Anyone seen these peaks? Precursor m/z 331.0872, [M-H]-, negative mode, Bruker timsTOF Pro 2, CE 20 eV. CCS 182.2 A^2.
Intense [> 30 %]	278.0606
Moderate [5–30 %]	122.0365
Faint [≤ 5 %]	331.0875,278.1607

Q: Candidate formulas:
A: C15H16N4O3S (+0.5 ppm), C10H20O12 (-3.0 ppm), C14H21ClN2O3S (-5.0 ppm), C14H18ClF5O (-6.5 ppm); 79 CHNOPSFCl formulas within 10 ppm
Q: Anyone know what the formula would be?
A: C15H16N4O3S
Q: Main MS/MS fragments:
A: 278.0606 C12H12N3O3S-, 122.0365 C5H4N3O-
Q: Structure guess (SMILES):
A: c1(S(C)(=O)=O)ccc(C(=O)Nc2cc(C)nn2CCC#N)cc1
Q: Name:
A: N-[1-(2-cyanoethyl)-3-methyl-1H-pyrazol-5-yl]-4-methanesulfonylbenzamide
